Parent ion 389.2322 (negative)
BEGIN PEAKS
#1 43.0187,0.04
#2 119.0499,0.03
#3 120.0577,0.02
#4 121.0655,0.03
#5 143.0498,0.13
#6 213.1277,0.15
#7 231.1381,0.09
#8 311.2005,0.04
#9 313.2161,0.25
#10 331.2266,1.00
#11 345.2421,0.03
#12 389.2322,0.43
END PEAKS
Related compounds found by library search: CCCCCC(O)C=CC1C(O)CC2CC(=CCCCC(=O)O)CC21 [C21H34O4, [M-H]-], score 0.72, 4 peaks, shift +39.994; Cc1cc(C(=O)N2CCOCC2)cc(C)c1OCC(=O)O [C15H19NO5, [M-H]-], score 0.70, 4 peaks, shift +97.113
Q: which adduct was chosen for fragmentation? [M-H]-
Which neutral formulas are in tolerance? C23H34O5 (-2.9 ppm), C11H32ClFN10O2 (+3.2 ppm), C19H35F5S (+3.9 ppm); 19 CHNOPSFCl formulas within 5 ppm
Neutral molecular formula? C23H34O5
Which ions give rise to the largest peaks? 331.2266 C21H31O3-; 313.2161 C21H29O2-; 231.1381 C15H19O2-; 213.1277 C15H17O-; 143.0498 C10H7O-
Superclass/class: Benzenoids > Benzene and substituted derivatives > Phenoxyacetic acid derivatives
Best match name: Treprostinil
Structure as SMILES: C(Oc1cccc2c1CC1CC(O)C(CCC(O)CCCCC)C1C2)C(=O)O
MS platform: Orbitrap ID-X, MSn scans merged into one pseudo-MS2
CE: NCE 20/30/40/45/60 merged
